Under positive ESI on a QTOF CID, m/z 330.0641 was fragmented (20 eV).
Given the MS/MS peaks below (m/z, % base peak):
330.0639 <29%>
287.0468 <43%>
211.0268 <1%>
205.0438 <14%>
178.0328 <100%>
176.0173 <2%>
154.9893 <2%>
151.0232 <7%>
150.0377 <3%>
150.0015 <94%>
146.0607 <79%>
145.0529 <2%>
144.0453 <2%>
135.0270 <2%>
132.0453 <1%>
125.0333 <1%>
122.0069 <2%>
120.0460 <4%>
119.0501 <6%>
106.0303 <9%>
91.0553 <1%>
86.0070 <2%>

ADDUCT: [M+H]+
NEUTRAL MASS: 329.0558
PRECURSOR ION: C12H11F3N5OS+
FRAGMENTS: 178.0328 C9H8NOS+; 151.0232 C3H2F3N4+; 146.0607 C9H8NO+; 120.0460 C7H6NO+; 119.0501 C8H7O+
FORMULA: C12H10F3N5OS
RDBE: 9
GROUPS: nitrile; thioether; benzene ring; trifluoromethyl
SMILES: N#Cc1ccccc1OCCSc1nnnn1CC(F)(F)F
NAME: 2-(2-{[1-(2,2,2-trifluoroethyl)-1H-1,2,3,4-tetrazol-5-yl]sulfanyl}ethoxy)benzonitrile
